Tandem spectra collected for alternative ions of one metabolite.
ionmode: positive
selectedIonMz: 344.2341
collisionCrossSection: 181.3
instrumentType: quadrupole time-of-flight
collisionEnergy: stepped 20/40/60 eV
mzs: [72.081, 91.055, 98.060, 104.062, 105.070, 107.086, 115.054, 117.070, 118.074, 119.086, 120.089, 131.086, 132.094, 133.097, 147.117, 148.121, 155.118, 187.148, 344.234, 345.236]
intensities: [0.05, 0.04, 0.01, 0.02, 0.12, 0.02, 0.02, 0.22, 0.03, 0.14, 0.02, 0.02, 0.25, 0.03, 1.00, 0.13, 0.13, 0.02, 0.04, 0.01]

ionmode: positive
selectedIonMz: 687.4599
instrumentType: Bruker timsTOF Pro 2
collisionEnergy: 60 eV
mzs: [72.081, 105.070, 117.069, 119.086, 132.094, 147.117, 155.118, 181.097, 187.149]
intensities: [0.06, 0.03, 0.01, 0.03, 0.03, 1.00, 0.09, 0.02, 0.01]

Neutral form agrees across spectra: 343.2268 from 344.2341 as [M+H]+; 343.2263 from 687.4599 as [2M+H]+.
Which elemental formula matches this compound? C20H29N3O2. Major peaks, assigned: from the [M+H]+ precursor, 155.118 C8H15N2O+; 147.117 C11H15+; 132.094 C10H12+; 119.086 C9H11+; 117.070 C9H9+. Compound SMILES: CC(C)(C)c1ccc(CNC(=O)NCC2CC(=O)N(C3CC3)C2)cc1.
